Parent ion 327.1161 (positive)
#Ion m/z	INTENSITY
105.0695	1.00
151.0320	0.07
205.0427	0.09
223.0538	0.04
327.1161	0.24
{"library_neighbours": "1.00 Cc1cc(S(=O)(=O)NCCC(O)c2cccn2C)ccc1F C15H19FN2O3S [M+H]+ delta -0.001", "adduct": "[M+H]+", "candidate_formulas": "C18H18N2O2S (-0.2 ppm), C18H15F5 (-1.7 ppm), C14H21ClF2O4 (-2.5 ppm); 31 CHNOPSFCl formulas within 5 ppm", "formula": "C18H18N2O2S", "fragments": "205.0427 C10H9N2OS+; 151.0320 C7H7N2S+; 105.0695 C8H9+", "smiles": "O=C(O)CCn1c(SCCc2ccccc2)nc2ccccc21", "name": "3-(2-[(2-Phenylethyl)thio]-1H-benzimidazol-1-yl)propanoic acid", "instrument": "Orbitrap ID-X", "collision_energy": "30% (normalized)"}
